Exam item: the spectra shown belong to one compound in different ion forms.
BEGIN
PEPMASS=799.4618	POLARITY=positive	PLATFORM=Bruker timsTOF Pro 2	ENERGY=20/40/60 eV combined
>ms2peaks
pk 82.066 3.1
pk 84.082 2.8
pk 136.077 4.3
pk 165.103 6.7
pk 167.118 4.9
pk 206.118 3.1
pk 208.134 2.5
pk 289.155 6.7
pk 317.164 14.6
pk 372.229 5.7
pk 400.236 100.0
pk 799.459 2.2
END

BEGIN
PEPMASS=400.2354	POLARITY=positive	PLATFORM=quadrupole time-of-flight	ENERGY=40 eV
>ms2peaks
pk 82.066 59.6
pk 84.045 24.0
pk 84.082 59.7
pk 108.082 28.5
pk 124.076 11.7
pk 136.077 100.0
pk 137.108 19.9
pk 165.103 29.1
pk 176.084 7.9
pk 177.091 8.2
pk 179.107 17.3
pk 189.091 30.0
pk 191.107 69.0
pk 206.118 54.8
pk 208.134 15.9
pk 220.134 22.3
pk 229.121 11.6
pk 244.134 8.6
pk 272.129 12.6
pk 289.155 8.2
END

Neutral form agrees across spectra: 399.2273 from 799.4618 as [2M+H]+; 399.2281 from 400.2354 as [M+H]+.
- Determine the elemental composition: C21H29N5O3
- Write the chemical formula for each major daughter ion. from the [2M+H]+ precursor, 400.236 C21H30N5O3+; 206.118 C12H16NO2+; 82.066 C5H8N+
- What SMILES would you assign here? COc1cc(OC)cc(C2CCN(C(=O)c3nnn(C4CCNCC4)c3C)C2)c1
- What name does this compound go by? 4-{4-[3-(3,5-dimethoxyphenyl)pyrrolidine-1-carbonyl]-5-methyl-1H-1,2,3-triazol-1-yl}piperidine
